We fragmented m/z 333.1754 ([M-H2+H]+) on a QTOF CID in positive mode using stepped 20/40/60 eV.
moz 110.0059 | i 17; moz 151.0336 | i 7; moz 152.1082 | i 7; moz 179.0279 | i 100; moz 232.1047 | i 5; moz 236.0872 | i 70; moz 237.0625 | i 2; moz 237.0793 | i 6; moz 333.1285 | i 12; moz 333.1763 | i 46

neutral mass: 334.1827
formula: C17H26N4OS
fragments: 236.0872 C11H14N3OS+, 179.0279 C8H7N2OS+, 152.1082 C9H14NO+, 151.0336 C7H7N2S+
groups: amide, tertiary amine, piperidine, thiophene, pyrazole
smiles: c12cc(C(=O)NCC(C)N3CCC(C)CC3)sc1n(C)nc2C
name: 1,3-dimethyl-N-[2-(4-methylpiperidin-1-yl)propyl]-1H-thieno[2,3-c]pyrazole-5-carboxamide
